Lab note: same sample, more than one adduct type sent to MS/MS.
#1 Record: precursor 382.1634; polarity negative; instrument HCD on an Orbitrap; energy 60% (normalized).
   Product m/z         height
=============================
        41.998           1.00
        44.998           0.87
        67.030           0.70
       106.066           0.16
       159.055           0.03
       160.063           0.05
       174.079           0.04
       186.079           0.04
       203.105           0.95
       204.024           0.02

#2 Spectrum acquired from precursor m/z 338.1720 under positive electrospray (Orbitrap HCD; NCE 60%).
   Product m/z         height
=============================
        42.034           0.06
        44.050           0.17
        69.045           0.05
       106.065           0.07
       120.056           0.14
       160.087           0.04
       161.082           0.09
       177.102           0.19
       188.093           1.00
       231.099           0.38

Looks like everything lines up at 337.1652 from 382.1634 as [M+HCOO]-, 337.1647 from 338.1720 as [M+H]+ neutral.
{"formula": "C17H19N7O", "fragments": "from the [M+HCOO]- precursor, 203.105 C9H11N6-; 160.063 C7H6N5-; 106.066 C7H8N-; 67.030 C3H3N2-; 41.998 CNO-", "smiles": "Cc1ccc(NC(=O)NCCNc2ccc(-n3cccn3)nn2)cc1"}
